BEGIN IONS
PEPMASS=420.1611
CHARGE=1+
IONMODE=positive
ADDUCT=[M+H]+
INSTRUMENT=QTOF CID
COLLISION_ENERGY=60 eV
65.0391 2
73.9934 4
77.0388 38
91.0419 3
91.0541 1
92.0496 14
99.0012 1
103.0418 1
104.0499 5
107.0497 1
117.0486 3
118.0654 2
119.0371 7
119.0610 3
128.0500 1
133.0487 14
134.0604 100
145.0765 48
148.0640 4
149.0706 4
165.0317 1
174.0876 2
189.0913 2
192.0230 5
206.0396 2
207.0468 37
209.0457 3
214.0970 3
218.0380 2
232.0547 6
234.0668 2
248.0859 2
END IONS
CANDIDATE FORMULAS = C21H21N7OS (+2.4 ppm), C12H28Cl2FN9S (-2.7 ppm), C13H26FN3O11 (-3.1 ppm), C15H24Cl2FN9 (+5.4 ppm), C15H26N5O7P (-7.5 ppm); 145 CHNOPSFCl formulas within 10 ppm
FORMULA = C21H21N7OS
FRAGMENTS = 232.0547 C11H10N3OS+; 77.0388 C6H5+
SMILES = C=CCn1c(SC(C)c2nnnn2-c2ccccc2)nnc1-c1ccc(OC)cc1
